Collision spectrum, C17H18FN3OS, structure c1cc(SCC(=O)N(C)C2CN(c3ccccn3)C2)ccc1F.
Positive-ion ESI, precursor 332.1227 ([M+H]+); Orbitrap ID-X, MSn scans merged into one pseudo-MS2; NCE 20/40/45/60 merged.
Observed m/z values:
# > 30 %
133.076, 332.122
# 5–30 %
78.034, 96.044, 107.060, 119.060, 131.060, 132.068, 141.017, 148.087, 174.103, 204.113
# ≤ 5 %
51.023, 56.049, 111.068, 121.076, 147.092, 164.118, 176.118, 205.121
